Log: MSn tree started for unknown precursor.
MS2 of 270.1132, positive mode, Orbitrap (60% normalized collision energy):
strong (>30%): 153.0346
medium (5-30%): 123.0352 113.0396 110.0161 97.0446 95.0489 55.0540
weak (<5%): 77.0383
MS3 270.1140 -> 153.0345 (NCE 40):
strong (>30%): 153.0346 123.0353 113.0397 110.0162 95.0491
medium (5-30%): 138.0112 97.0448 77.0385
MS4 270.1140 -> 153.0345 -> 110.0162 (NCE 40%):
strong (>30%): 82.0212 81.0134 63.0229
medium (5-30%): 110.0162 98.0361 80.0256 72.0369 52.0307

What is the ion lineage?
C13H17FNO4+ -(C5H11NO2)-> C8H6FO2+ -(C2H3O)-> C6H3FO+
ADDUCT	[M+H]+
FORMULA	C13H16FNO4
SMILES	COc1ccc(C(=O)NC(C)C(C)C(=O)O)c(F)c1
